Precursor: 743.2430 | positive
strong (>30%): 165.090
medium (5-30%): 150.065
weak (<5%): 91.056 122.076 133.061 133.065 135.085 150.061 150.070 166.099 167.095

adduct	[2M+H]+
formula	C20H21NO4S
groups	methoxy; sulfonamide; benzene ring
smiles	COc1ccc(CCNS(=O)(=O)c2ccc3ccccc3c2)cc1OC
name	N-[2-(3,4-dimethoxyphenyl)ethyl]naphthalene-2-sulfonamide
instrument	Bruker timsTOF Pro 2
collision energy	60 eV
ccs	251.3
